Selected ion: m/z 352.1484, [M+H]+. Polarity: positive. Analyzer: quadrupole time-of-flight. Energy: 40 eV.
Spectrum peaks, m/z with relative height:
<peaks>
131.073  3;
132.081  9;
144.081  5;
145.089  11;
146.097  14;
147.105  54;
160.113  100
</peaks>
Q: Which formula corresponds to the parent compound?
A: C20H21N3OS
Q: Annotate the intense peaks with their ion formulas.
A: 160.113 C11H14N+, 147.105 C10H13N+, 146.097 C10H12N+
Q: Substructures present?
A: amide; aniline nitrogen; nitrile; benzene ring; thiophene
Q: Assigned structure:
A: Cc1ccc2c(c1)CCCN2CC(=O)Nc1sc2c(c1C#N)CCC2
